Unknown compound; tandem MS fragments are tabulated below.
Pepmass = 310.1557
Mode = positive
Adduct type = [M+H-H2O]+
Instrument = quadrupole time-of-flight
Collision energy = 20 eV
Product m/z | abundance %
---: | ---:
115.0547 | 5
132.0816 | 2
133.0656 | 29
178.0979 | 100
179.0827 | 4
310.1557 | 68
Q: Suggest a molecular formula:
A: C18H21N3O3
Q: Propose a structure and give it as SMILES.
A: C1c2ccccc2C(NC(=O)c2c(CC)c(CC)n[nH]c2=O)C1O
